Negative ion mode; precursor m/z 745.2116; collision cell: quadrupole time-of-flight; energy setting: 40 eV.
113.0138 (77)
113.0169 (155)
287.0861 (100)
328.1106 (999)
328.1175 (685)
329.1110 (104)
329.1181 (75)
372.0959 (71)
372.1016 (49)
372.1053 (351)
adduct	[2M-H]-
formula	C18H19N3O4S
rdbe	11
groups	carboxylic acid; amide; lactam; benzene ring; thiazole
smiles	C(=O)(O)c1csc(CNC(=O)C2CC(=O)N(C(C)c3ccccc3)C2)n1
